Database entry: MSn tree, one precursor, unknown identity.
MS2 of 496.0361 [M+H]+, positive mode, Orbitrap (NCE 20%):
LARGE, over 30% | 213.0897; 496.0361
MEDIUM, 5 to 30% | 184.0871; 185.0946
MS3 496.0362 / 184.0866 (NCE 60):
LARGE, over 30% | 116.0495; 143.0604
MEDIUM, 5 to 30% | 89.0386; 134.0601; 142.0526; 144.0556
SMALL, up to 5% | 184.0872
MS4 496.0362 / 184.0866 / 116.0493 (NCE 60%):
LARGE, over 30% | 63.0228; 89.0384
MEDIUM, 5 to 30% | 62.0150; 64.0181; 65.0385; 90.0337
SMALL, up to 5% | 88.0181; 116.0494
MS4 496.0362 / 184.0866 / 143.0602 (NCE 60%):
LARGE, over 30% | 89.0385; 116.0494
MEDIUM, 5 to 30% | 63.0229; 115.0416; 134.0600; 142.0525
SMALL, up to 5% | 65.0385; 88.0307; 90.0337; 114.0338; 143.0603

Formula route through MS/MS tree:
C16H11F9N3O3S+, minus C5HF9O3S gives C11H10N3+, minus C2H3N gives C9H7N2+
So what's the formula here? C16H10F9N3O3S
Propose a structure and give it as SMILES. Cc1nnc2n1-c1ccccc1C(OS(=O)(=O)C(F)(F)C(F)(F)C(F)(F)C(F)(F)F)=CC2
